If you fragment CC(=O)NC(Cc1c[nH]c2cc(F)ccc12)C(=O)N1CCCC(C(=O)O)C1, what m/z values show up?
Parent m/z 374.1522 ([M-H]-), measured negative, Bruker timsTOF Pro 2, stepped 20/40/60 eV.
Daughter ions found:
# DOMINANT, above 30% of base peak
374.1514
# INTERMEDIATE, 5-30%
141.1030, 128.0714, 115.0507, 227.1033, 330.1622, 183.1138
# MINOR, below 5%
98.0246, 245.0726, 73.0403, 160.0567, 134.0410, 271.1261
